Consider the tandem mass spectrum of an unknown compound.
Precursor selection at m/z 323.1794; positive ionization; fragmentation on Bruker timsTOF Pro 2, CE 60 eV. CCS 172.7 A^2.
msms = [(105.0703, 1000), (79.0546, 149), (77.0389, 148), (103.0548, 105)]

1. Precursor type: [M+H]+
2. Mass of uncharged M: 322.1715
3. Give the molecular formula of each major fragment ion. 105.0703 C8H9+, 79.0546 C6H7+, 77.0389 C6H5+
4. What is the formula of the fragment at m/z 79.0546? C6H7+
5. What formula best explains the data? C17H26N2O2S
6. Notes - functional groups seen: tertiary amine; benzene ring; piperidine
7. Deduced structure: Cc1cccc(CN2CCC(N3CCS(=O)(=O)CC3)CC2)c1
